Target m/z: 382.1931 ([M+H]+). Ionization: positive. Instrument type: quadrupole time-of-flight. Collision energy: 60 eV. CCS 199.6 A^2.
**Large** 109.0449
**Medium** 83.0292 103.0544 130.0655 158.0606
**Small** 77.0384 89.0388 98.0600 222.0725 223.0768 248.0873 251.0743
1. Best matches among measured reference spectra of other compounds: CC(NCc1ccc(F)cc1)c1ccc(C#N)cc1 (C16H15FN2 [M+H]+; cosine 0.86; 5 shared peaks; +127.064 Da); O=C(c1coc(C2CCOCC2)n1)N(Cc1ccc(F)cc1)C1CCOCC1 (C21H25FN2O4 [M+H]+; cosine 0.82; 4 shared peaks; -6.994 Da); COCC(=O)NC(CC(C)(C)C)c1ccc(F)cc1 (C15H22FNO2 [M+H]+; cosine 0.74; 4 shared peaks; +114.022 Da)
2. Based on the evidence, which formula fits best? C22H24FN3O2
3. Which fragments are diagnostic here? 109.0449 = fluorobenzyl
4. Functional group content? amide, tertiary amine, benzene ring, indole, morpholine, aryl fluoride
5. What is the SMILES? Cc1ccc2cc(C(=O)NCC3CN(Cc4ccc(F)cc4)CCO3)[nH]c2c1
